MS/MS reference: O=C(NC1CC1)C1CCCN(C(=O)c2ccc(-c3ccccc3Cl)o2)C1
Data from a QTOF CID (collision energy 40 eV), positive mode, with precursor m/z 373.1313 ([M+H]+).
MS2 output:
84.0814 34
94.0661 62
112.0764 31
149.0165 206
205.0063 999
288.0790 35
